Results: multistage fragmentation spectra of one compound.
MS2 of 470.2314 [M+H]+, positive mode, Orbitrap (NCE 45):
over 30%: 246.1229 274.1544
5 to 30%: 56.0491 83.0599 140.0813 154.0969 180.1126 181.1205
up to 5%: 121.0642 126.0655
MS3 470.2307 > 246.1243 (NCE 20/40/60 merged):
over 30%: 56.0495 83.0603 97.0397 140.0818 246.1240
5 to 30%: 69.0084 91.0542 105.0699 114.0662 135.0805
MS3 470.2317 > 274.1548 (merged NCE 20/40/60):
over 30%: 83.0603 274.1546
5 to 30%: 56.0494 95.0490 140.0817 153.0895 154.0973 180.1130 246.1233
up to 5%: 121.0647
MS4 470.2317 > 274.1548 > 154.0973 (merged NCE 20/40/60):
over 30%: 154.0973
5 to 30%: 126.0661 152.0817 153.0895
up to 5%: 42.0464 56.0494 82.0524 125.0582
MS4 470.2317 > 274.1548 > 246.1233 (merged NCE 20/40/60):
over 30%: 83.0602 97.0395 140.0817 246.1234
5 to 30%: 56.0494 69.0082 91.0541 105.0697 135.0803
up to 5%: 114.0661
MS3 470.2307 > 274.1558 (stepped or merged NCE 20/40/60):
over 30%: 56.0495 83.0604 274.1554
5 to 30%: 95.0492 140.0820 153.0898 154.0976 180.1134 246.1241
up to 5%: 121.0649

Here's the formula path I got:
C25H33ClN5O2+ -(C12H17ClN2)-> C13H16N3O2+
C25H33ClN5O2+ -(C10H13ClN2)-> C15H20N3O2+ -(C8H8O)-> C7H12N3O+
C25H33ClN5O2+ -(C10H13ClN2)-> C15H20N3O2+ -(C2H4)-> C13H16N3O2+
{"formula": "C25H32ClN5O2", "class": "Diazinanes / Piperazines", "smiles": "CCc1nn(CCCN2CCN(c3cccc(Cl)c3)CC2)c(=O)n1CCOc1ccccc1", "name": "nefazodone"}
